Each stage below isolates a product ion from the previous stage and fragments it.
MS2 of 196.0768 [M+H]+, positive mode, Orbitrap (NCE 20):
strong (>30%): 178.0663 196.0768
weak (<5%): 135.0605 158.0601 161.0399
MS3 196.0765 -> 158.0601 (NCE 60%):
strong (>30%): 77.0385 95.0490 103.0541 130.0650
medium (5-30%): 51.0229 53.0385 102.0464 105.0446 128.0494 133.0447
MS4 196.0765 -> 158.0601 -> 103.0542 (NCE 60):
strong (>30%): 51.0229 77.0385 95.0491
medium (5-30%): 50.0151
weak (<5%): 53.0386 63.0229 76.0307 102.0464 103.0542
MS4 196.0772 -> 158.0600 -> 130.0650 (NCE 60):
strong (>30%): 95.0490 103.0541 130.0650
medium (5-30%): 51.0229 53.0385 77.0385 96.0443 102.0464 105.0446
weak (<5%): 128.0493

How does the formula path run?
C10H11FNO2+ -(FH3O)-> C10H8NO+ -(C2HNO)-> C8H7+
C10H11FNO2+ -(FH3O)-> C10H8NO+ -(CO)-> C9H8N+
Question: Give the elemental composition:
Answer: C10H10FNO2
Question: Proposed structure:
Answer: O=C(O)c1ccc(F)c2c1CNCC2
